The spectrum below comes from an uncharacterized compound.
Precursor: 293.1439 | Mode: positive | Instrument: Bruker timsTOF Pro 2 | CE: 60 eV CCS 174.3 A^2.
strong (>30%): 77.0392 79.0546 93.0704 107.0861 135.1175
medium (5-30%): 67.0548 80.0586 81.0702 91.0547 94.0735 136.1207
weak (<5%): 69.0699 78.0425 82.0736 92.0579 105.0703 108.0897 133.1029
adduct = [M+H]+
precursor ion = C14H21N4OS+
formula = C14H20N4OS
smiles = O=C(CSc1nnc[nH]1)NC12CC3CC(CC(C3)C1)C2
